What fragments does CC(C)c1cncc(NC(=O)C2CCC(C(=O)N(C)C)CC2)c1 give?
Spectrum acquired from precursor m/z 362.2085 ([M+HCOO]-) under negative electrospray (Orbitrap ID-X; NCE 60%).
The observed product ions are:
strong (>30%): 44.9977 135.0923 [C8H11N2-] 316.2032 [C18H26N3O2-]
medium (5-30%): 109.0653 [C7H9O-] 300.1717 [C17H22N3O2-]
